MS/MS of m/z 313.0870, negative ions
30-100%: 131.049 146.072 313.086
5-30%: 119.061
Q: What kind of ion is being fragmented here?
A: [M-H]-
Q: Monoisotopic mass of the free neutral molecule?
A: 314.0934
Q: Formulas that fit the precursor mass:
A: C13H24ClFOS2 (+0.5 ppm), C13H16ClFN4O2 (-1.0 ppm), C11H12F2N6O3 (+1.2 ppm), C16H15ClN4O (+2.7 ppm), C18H15FO4 (-3.7 ppm); 62 CHNOPSFCl formulas within 10 ppm
Q: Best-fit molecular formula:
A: C16H15ClN4O
Q: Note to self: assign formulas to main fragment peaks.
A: 146.072 C8H8N3-
Q: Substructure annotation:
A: amide, benzene ring, pyrazole, aryl chloride
Q: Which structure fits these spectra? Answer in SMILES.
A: Cn1cc(-c2c[nH]cc2C(=O)NCc2ccc(Cl)cc2)cn1
Q: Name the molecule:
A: N-[(4-chlorophenyl)methyl]-4-(1-methyl-1H-pyrazol-4-yl)-1H-pyrrole-3-carboxamide
Q: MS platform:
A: Bruker timsTOF Pro 2
Q: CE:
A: stepped 20/40/60 eV
Q: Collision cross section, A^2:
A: 190.8
